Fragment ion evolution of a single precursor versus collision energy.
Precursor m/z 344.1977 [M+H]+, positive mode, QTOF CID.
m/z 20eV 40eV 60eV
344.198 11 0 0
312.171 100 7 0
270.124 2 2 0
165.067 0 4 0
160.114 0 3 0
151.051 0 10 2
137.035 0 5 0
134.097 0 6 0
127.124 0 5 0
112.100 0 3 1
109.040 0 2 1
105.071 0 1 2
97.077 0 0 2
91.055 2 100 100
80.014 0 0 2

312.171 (C18H22N3O2+) dominates at low energy and 91.055 (C7H7+) at high energy.
Interpreted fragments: 312.171 C18H22N3O2+, 151.051 C7H7N2O2+, 91.055 C7H7+. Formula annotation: C19H25N3O3. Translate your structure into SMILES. COC(=O)c1cnoc1CN1CCC(C)N(Cc2ccccc2)CC1.
